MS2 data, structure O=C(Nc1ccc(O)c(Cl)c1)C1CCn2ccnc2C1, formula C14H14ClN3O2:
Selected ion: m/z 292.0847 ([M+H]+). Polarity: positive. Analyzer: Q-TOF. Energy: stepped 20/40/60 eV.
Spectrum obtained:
81.045 (5, C4H5N2+), 82.053 (2, C4H6N2+), 94.065 (3, C6H8N+), 106.053 (18, C6H6N2+), 119.060 (15, C7H7N2+), 121.076 (100, C7H9N2+), 149.072 (3, C8H9N2O+), 292.085 (85, C14H15ClN3O2+)
Ion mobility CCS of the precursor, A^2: 170.2
